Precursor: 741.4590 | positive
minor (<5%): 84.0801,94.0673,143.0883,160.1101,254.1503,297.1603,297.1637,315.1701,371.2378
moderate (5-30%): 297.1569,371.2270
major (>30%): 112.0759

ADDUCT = [2M+H]+
FORMULA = C22H30N2O3
FRAGMENTS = 315.1701 C18H23N2O3+, 297.1603 C18H21N2O2+, 160.1101 C11H14N+, 112.0759 C6H10NO+
SMILES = C(=O)(OCC(C)C)N1CCC(C(=O)N2CC3CCC2c2ccccc23)CC1
INSTRUMENT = Bruker timsTOF Pro 2
COLLISION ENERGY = 60 eV
CCS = 281.3
